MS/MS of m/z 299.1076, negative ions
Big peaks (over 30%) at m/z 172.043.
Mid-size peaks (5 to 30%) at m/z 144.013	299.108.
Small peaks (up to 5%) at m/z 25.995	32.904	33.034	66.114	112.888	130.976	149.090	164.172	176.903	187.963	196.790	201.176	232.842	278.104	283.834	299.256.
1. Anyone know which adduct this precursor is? [M-H]-
2. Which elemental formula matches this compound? C13H20N2O4S
3. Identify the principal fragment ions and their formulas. 144.013 C5H6NO2S-
4. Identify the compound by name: 3-(butan-2-yl)-N-(1,1-dioxo-1lambda6-thian-4-yl)-1,2-oxazole-5-carboxamide
5. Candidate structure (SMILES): C(C)C(C)c1cc(C(=O)NC2CCS(=O)(=O)CC2)on1
6. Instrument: Bruker timsTOF Pro 2
7. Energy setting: 20/40/60 eV combined
8. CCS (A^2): 181.2
